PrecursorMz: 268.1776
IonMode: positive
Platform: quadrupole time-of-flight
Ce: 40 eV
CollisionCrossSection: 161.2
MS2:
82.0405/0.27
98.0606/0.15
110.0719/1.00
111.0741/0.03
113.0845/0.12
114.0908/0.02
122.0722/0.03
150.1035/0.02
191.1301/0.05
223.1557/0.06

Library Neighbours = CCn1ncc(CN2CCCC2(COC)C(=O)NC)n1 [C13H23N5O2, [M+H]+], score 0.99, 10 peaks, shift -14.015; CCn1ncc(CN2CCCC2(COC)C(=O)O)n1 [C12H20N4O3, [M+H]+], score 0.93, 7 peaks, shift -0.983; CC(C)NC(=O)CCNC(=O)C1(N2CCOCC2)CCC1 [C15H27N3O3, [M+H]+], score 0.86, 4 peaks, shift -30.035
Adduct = [M+H]+
Neutral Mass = 267.1695
Formula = C12H21N5O2
Name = 1-[(2-ethyl-2H-1,2,3-triazol-4-yl)methyl]-2-(methoxymethyl)pyrrolidine-2-carboxamide
Smiles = CCn1ncc(CN2CCCC2(COC)C(N)=O)n1
